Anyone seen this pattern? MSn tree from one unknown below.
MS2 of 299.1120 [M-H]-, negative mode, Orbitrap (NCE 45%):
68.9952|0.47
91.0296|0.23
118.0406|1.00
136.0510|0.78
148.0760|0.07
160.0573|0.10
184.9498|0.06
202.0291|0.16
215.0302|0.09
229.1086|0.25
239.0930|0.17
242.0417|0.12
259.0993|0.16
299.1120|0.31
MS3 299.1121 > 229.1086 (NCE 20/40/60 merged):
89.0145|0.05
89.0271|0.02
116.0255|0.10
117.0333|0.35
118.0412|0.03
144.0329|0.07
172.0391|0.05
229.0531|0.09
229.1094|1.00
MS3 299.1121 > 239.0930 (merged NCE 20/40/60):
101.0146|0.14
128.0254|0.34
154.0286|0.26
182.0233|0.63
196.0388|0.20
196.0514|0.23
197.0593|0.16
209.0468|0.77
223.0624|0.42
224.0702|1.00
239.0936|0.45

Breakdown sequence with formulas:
C13H14F3N4O- -(CHF3)-> C12H13N4O-
C13H14F3N4O- -(F3H3)-> C13H11N4O-
Q: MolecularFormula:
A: C13H15F3N4O
Q: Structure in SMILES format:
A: c1cc(C(=O)NC(C(C)(C)C)C(F)(F)F)c2cn[nH]c2n1
